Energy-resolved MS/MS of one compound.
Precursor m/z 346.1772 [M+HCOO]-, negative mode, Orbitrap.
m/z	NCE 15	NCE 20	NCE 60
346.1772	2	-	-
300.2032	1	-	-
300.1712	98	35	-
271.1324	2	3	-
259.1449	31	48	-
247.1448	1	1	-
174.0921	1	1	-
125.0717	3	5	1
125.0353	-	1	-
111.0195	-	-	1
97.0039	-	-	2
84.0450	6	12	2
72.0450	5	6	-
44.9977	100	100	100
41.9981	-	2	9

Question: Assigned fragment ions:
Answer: 300.1712 C17H22N3O2-, 84.0450 C4H6NO-
Question: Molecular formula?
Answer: C17H23N3O2
Question: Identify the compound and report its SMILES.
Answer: CCc1onc(C)c1NC(=O)NC(C)c1cc(C)cc(C)c1
